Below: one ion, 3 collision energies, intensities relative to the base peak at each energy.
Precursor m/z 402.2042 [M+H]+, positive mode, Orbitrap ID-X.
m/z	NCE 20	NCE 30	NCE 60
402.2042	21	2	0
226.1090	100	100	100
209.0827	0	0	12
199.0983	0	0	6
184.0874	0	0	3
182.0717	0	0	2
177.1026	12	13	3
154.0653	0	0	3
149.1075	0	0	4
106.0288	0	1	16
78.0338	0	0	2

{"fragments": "226.1090 C12H12N5+, 209.0827 C12H9N4+, 177.1026 C10H13N2O+, 106.0288 C6H4NO+", "formula": "C22H23N7O", "smiles": "Cc1ccc(-c2nn(C(C)(C)CNC(=O)c3ccncc3)c3ncnc(N)c23)cc1"}
